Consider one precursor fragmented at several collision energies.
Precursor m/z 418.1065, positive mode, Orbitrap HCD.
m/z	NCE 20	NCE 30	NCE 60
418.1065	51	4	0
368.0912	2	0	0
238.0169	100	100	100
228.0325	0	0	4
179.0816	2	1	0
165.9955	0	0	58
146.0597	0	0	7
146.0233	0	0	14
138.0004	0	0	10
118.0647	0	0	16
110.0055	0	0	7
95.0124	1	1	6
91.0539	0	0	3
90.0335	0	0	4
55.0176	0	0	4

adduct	[M+H]+
fragments	238.0169 C10H8NO4S+, 165.9955 C7H4NO2S+, 118.0647 C8H8N+
formula	C19H19N3O6S
smiles	O=C(c1cccc(N2C(=O)CCS2(=O)=O)c1)N1CCN(C(=O)c2ccco2)CC1
